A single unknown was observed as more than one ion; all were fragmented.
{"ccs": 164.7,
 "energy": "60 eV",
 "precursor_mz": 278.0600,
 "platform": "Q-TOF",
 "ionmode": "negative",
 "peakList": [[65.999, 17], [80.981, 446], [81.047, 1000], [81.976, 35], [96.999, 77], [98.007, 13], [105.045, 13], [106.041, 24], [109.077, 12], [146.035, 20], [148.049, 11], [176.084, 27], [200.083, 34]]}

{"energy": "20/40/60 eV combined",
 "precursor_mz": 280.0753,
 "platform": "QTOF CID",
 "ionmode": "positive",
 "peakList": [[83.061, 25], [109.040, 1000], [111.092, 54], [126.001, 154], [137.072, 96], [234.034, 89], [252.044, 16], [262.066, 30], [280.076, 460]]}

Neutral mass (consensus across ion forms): 279.0673 from 278.0600 as [M-H]-; 279.0680 from 280.0753 as [M+H]+
formula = C12H13N3O3S
fragments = from the [M+H]+ precursor, 234.034 C10H8N3O2S+; 137.072 C7H9N2O+; 126.001 C5H4NOS+; 111.092 C6H11N2+; 109.040 C5H5N2O+
smiles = CCn1nc(C)cc1C(=O)Nc1cc(C(=O)O)cs1
